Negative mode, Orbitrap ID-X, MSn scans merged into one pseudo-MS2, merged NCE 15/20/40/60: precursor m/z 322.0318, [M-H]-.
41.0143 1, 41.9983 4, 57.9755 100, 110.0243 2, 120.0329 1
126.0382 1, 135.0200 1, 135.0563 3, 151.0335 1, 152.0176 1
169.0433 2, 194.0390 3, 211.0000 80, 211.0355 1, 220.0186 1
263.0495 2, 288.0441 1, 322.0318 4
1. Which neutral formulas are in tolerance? C16H9F4NS (-0.3 ppm), C12H8F2N5O2P (+2.2 ppm), C13H13N3O3S2 (-2.3 ppm), C15H14ClNO3S (+2.4 ppm), C7H9F4N3O7 (+4.4 ppm); 43 CHNOPSFCl formulas within 5 ppm
2. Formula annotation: C13H13N3O3S2
3. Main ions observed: 211.0000 C8H7N2OS2-, 57.9755 CNS-, 41.9983 CNO-
4. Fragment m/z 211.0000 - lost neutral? C5H5NO2
5. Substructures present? amide, furan, thiophene
6. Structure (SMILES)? O=C(N)c1c(NC(=S)NC(=O)c2ccco2)sc(C)c1C
